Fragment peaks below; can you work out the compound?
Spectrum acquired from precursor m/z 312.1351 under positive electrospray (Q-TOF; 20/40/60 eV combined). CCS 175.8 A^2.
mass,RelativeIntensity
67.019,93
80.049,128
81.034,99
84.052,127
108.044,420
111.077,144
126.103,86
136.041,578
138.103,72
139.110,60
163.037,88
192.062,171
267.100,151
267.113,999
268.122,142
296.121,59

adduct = [M+H]+
formula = C17H17N3O3
smiles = Cc1cc(C(=O)N2Cc3ccccc3CC2C(N)=O)cc(=O)[nH]1
